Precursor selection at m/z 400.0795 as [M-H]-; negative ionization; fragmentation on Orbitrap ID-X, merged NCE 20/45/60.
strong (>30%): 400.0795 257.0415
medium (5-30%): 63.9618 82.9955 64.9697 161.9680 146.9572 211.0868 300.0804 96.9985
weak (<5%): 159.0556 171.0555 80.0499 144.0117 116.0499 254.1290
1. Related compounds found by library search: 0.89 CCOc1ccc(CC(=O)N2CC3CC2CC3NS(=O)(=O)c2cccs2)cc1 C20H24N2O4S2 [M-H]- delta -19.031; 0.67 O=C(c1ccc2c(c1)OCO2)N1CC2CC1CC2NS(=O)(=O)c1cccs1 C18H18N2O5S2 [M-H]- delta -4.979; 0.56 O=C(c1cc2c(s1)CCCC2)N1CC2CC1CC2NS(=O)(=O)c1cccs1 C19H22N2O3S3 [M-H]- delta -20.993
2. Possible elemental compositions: C19H19N3O3S2 (0.0 ppm), C14H14F3N7O2S (-3.5 ppm), C12H22ClFN5O3PS (+3.5 ppm); 94 CHNOPSFCl formulas within 5 ppm
3. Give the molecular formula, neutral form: C19H19N3O3S2
4. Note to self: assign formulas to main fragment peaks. 300.0804 C15H14N3O2S-, 257.0415 C10H13N2O2S2-, 211.0868 C13H11N2O-, 161.9680 C4H4NO2S2-, 146.9572 C4H3O2S2-, 82.9955 C4H3S-, 64.9697 HO2S-, 63.9618 O2S-
5. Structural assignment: C1C2CC(CC2NS(=O)(=O)c2cccs2)N1C(=O)c1ccc2cc[nH]c2c1
